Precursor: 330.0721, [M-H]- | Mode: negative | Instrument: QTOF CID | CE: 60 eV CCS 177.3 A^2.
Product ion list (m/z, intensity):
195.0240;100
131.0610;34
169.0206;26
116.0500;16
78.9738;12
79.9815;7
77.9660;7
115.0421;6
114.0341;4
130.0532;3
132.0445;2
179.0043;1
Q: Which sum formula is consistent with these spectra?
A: C16H14FN3O2S
Q: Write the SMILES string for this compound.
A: C1CN(Cc2ccc(F)cc2C#N)c2cc(S(N)(=O)=O)ccc21
